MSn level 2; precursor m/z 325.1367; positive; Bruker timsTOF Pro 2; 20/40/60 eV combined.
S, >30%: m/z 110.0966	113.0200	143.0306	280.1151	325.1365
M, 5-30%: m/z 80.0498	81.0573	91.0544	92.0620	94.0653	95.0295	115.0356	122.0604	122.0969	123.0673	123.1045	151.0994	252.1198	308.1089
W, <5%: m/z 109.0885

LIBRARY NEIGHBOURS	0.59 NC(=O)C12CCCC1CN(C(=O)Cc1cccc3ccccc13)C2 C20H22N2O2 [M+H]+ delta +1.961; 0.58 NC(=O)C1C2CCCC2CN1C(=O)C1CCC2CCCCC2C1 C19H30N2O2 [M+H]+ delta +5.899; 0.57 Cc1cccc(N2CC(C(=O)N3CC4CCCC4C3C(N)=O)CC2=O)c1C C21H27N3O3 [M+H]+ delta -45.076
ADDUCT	[M+H]+
FORMULA	C16H18F2N2O3
FRAGMENTS	280.1151 C15H16F2NO2+; 252.1198 C14H16F2NO+; 151.0994 C9H13NO+; 143.0306 C7H5F2O+; 123.1045 C8H13N+; 115.0356 C6H5F2+; 113.0200 C6H3F2+; 110.0966 C7H12N+
NEUTRAL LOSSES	CH3NO (formamide (or NH3 + CO)) to 280.1151
SMILES	NC(=O)C12CCCC1CN(C(=O)COc1cc(F)cc(F)c1)C2
